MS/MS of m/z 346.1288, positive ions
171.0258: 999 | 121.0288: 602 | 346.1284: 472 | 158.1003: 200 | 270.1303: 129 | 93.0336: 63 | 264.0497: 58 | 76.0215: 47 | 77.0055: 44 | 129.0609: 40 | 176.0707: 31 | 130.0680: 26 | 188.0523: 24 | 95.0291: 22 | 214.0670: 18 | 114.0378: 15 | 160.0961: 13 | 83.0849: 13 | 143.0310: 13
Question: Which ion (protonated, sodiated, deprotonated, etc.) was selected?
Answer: [M+H]+
Question: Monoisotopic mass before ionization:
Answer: 345.1210
Question: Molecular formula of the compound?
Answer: C16H21F2NO3S
Question: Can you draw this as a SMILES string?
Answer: CCC1(CC)CN(C(=O)c2ccc(OC(F)F)cc2)CCS1=O
Question: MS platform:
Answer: Bruker timsTOF Pro 2
Question: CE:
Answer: stepped 20/40/60 eV
Question: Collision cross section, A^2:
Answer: 175.7
